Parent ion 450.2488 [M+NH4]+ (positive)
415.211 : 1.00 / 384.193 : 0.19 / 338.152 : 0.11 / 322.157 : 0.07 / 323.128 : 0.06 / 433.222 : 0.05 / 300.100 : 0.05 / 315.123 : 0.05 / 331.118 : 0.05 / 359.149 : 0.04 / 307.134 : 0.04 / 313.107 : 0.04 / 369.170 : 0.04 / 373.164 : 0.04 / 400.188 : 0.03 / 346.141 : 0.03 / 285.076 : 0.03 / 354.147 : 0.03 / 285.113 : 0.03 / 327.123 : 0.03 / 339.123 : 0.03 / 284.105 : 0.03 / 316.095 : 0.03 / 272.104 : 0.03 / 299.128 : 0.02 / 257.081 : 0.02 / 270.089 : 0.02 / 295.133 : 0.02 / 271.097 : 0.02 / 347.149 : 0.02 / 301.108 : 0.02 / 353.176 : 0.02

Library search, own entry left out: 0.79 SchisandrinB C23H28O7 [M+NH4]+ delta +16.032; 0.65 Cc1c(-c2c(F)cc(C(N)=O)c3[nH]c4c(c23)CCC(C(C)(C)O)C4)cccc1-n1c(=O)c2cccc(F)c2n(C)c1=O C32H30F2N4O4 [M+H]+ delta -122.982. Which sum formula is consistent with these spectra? C24H32O7. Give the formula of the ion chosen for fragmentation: C24H36NO7+. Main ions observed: 415.211 C24H31O6+, 384.193 C23H28O5+, 323.128 C20H19O4+. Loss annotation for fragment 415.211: H5NO. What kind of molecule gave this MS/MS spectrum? Phenylpropanoids and polyketides > Tannins > Hydrolyzable tannins. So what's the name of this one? Schisandrin. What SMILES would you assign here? COc1cc2c(c(OC)c1OC)-c1c(cc(OC)c(OC)c1OC)CC(C)(O)C(C)C2. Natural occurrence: Schisandra chinensis, Schisandra rubriflora and 11 more. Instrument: Orbitrap ID-X. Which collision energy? stepped or merged NCE 15/20/60.
